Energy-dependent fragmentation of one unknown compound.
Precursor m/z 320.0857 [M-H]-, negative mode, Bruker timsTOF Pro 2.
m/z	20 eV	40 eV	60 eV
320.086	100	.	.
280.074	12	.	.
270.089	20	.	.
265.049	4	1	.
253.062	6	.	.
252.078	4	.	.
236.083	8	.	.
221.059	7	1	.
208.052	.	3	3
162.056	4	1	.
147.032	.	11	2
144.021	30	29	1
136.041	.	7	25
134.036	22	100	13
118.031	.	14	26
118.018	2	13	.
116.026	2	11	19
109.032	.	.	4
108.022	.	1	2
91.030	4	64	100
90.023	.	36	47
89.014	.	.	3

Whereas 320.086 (C15H12F2N3O3-) is the most intense fragment under gentle conditions, 91.030 (C5H3N2-) prevails under harsh ones.
Question: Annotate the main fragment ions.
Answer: 280.074 C15H10N3O3-; 270.089 C14H12N3O3-; 134.036 C6H4N3O-; 116.026 C6H2N3-; 91.030 C5H3N2-; 90.023 C5H2N2-
Question: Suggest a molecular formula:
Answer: C15H13F2N3O3
Question: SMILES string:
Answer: COc1cccc(CNC(=O)c2cc(C#N)c[nH]2)c1OC(F)F
